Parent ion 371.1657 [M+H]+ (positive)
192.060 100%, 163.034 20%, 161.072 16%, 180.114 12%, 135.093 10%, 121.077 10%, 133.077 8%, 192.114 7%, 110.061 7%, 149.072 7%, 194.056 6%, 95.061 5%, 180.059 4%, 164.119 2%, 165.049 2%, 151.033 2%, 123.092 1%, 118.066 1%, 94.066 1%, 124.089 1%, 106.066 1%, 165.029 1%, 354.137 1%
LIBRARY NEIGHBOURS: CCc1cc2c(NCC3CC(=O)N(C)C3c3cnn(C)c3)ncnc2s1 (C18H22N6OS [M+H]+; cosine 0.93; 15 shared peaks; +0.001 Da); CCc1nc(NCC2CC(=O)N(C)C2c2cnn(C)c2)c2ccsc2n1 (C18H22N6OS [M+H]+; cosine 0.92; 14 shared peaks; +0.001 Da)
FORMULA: C18H22N6OS
FRAGMENTS: 192.114 C10H14N3O+, 192.060 C9H10N3S+, 180.114 C9H14N3O+, 163.034 C8H7N2S+, 161.072 C9H9N2O+, 135.093 C8H11N2+, 133.077 C8H9N2+, 121.077 C7H9N2+
SMILES: Cc1nc(NCC2CC(=O)N(C)C2c2cnn(C)c2)c2c(C)csc2n1
INSTRUMENT: Bruker timsTOF Pro 2
COLLISION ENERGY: 40 eV
CCS: 189.4
